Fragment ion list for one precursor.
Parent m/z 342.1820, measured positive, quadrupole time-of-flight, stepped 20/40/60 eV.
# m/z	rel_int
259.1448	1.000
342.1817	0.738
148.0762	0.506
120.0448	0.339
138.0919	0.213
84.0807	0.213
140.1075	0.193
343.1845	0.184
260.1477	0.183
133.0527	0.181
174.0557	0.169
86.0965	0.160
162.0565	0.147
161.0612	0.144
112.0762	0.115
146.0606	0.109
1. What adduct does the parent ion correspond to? [M+H]+
2. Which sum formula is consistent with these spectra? C19H23N3O3
3. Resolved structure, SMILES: C1CCCCN1C(=O)C1CN(Cc2cc(C)on2)c2ccccc2O1
